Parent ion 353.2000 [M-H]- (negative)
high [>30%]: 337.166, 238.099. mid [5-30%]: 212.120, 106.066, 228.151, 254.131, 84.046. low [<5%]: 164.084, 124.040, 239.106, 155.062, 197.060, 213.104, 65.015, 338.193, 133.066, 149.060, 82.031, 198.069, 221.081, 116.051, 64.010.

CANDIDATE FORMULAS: C12H28ClFN8O (+4.0 ppm), C20H26N4O2 (+4.8 ppm), C17H36ClO3P (-5.0 ppm), C17H32F2O3S (+9.2 ppm), C16H35ClN2O2S (-9.9 ppm); 38 CHNOPSFCl formulas within 10 ppm
FORMULA: C20H26N4O2
FRAGMENTS: 337.166 C19H21N4O2-, 238.099 C14H12N3O-, 228.151 C14H18N3-, 212.120 C13H14N3-, 106.066 C7H8N-
GROUPS: amide; lactam; benzene ring; pyrazole
SMILES: Cc1ccc(-n2nc(C(C)(C)C)cc2NC(=O)CN2CCCC2=O)cc1
NAME: N-[3-tert-butyl-1-(4-methylphenyl)-1H-pyrazol-5-yl]-2-(2-oxopyrrolidin-1-yl)acetamide
INSTRUMENT: Bruker timsTOF Pro 2
COLLISION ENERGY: 60 eV
CCS: 197.5
